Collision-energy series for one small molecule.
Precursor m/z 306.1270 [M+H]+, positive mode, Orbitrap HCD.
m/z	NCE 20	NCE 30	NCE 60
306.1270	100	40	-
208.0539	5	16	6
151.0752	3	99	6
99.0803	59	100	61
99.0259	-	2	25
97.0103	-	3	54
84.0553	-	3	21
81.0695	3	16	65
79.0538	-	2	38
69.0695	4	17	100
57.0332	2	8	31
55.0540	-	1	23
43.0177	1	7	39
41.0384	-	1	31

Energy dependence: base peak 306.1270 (C15H20N3O2S+) at low CE -> 69.0695 (C5H9+) at high CE.
Formula	C15H19N3O2S
Smiles	O=C(Cc1cccs1)Nc1cnn(CC2CCOCC2)c1
